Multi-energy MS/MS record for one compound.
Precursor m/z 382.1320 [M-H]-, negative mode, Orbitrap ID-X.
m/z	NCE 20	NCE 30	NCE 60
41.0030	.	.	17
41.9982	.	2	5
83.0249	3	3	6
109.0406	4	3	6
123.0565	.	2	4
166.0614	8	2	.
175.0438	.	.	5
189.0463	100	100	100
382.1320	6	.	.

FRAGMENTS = 41.0030 C2HO-
FORMULA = C19H18FN5O3
SMILES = Cc1cc(=O)n(CC(=O)NCCn2nc(-c3ccc(F)cc3)ccc2=O)cn1
